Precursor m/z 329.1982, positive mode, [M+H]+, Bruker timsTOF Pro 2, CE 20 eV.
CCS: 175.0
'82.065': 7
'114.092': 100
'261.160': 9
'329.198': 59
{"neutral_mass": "328.1899", "formula": "C18H24N4O2", "smiles": "COC1CC(C(=O)NCc2ccccc2Cn2cccn2)N(C)C1", "name": "(2S,4S)-4-methoxy-1-methyl-N-({2-[(1H-pyrazol-1-yl)methyl]phenyl}methyl)pyrrolidine-2-carboxamide"}
